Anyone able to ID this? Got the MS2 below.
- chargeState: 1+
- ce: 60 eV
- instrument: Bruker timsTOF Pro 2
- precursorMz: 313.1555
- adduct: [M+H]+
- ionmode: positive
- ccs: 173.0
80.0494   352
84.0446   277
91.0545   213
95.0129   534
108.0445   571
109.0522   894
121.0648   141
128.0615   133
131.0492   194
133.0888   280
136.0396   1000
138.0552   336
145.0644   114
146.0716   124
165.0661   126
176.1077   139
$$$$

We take [M+H]+, so the intact neutral weighs 313.1555 - 1.0073 = 312.1482 Da.
Tolerance 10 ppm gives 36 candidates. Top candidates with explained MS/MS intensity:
C15H21FN2O4 -1.0 ppm, 100%
C18H20N2O3 +2.7 ppm, 100%
C13H21ClN6O +5.4 ppm, 100%
C12H21N6O2P +6.0 ppm, 100%
C11H17FN8O2 +7.6 ppm, 100%
Coverage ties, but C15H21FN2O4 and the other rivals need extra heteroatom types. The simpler C18H20N2O3 is right (+2.7 ppm; RDBE 10).
Going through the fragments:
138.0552 C7H8NO2+, loss of C11H13NO
136.0396 C7H6NO2+, loss of C11H15NO
109.0522 C6H7NO+, loss of C12H14NO2
108.0445 C6H6NO+, loss of C12H15NO2
80.0494 C5H6N+, loss of C13H15NO3
Rough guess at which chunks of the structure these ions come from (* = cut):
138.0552 *C(=O)c1ccc(=O)n(C)c1
136.0396 *C(=O)c1ccc(=O)n(C)c1
109.0522 *c1ccc(=O)n(C)c1
108.0445 *c1ccc(=O)n(C)c1
Formula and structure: C18H20N2O3; c1(C(=O)N2CCCC2c2cccc(OC)c2)ccc(=O)n(C)c1
